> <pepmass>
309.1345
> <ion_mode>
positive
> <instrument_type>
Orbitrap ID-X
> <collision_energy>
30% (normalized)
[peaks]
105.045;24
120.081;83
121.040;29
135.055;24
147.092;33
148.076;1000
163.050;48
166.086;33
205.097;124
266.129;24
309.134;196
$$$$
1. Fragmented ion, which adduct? [M+H]+
2. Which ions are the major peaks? 148.076 C9H10NO+; 147.092 C9H11N2+; 120.081 C8H10N+
3. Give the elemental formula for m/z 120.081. C8H10N+
4. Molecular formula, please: C17H16N4O2
5. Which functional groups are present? amide; aniline nitrogen; benzene ring; pyridine
6. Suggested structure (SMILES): CN(C)c1cccc(C(=O)Nc2cc(-c3cccnc3)no2)c1
7. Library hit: 3-(DIMETHYLAMINO)-N-[3-(PYRIDIN-3-YL)-1,2-OXAZOL-5-YL]BENZAMIDE
